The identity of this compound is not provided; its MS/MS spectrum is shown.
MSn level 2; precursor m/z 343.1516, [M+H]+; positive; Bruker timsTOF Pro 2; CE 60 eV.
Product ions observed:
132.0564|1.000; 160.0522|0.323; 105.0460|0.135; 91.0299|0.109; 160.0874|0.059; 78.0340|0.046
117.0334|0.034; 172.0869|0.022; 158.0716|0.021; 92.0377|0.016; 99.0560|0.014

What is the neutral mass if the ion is [M+H]+? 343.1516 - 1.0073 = 342.1443 Da.
61 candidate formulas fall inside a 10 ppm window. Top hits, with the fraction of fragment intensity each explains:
C16H18N6O3 +0.8 ppm, 100%
C16H26N2O2S2 +2.2 ppm, 100%
C13H19FN6O4 -2.5 ppm, 100%
C15H22N2O7 +4.7 ppm, 100%
Fragment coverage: C16H18N6O3 equals C15H22N2O7. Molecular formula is C16H18N6O3 (+0.8 ppm, RDBE 11).
My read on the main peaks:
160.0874 C9H10N3+, loss of C7H9N3O3
160.0522 C8H6N3O+, loss of C8H13N3O2
132.0564 C7H6N3+, loss of C9H13N3O3
105.0460 C6H5N2+, loss of C10H14N4O3
91.0299 C5H3N2+, loss of C11H16N4O3
78.0340 C5H4N+, loss of C11H15N5O3
Rough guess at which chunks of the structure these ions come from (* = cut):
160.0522 *C(=O)c1cnc2c(c1)ncn2C
132.0564 *c1cnc2c(c1)ncn2C
Hit: 3-methyl-N-[(3S,4S)-4-[(1-methyl-1H-pyrazol-4-yl)oxy]oxolan-3-yl]-3H-imidazo[4,5-b]pyridine-6-carboxamide, C16H18N6O3, Cn1cc(OC2COCC2NC(=O)c2cnc3c(c2)ncn3C)cn1
